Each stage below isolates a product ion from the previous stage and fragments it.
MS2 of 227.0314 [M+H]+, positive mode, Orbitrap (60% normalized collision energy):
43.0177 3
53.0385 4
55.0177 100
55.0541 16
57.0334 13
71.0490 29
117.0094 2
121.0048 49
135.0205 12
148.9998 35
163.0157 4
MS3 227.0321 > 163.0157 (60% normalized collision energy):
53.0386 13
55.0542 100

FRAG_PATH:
C6H12O7P+ -(CH4O3)-> C5H8O4P+
Top-ranked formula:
C6H11O7P
Structure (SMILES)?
O=C(O)CCC(CP(=O)(O)O)C(=O)O
Which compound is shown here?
2-(phosphonomethyl)pentanedioic acid
